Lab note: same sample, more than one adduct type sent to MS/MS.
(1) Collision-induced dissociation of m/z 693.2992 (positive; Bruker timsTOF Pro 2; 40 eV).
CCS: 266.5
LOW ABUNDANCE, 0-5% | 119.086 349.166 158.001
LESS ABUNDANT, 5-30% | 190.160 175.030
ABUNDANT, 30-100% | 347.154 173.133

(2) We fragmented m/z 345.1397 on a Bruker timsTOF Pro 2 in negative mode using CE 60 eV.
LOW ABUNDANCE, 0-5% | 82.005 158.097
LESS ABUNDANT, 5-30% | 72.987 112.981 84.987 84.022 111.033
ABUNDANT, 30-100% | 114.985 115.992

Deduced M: 346.1460 from 693.2992 as [2M+H]+, 346.1470 from 345.1397 as [M-H]-.
formula	C17H22N4O2S
fragments	from the [M-H]- precursor, 115.992 C2H2N3OS-, 112.981 C3HN2OS-, 84.022 C2H2N3O-, 82.005 C2N3O-
smiles	Cc1ccc(C2(CNC(=O)CSc3n[nH]c(=O)[nH]3)CCC2)cc1C
